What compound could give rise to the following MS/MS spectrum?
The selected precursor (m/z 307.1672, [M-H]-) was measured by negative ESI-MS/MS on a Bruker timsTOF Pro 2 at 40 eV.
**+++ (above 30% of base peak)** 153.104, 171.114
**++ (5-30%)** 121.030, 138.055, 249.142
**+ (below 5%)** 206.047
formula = C16H24N2O4
smiles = COCC1(CNC(=O)NCc2ccc(O)c(OC)c2)CCC1
